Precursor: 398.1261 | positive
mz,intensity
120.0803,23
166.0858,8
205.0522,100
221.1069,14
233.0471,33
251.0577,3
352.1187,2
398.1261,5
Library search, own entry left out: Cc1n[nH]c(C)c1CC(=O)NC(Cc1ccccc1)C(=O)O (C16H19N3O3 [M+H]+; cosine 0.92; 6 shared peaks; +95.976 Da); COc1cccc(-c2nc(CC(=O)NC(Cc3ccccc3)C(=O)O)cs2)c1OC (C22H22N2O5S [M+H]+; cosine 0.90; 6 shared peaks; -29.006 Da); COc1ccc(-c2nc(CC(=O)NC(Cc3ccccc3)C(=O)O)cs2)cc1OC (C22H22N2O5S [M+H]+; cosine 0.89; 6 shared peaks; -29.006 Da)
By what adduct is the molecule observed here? [M+H]+
Anyone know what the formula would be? C21H20ClN3O3
Can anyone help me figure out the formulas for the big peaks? 233.0471 C12H10ClN2O+; 205.0522 C11H10ClN2+; 166.0858 C9H12NO2+; 120.0803 C8H10N+
Class-specific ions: 120.0803 = phenylalanine immonium
2D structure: Cc1[nH]nc(-c2ccc(Cl)cc2)c1CC(=O)NC(Cc1ccccc1)C(=O)O
Instrument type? Orbitrap ID-X
Collision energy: 30% (normalized)
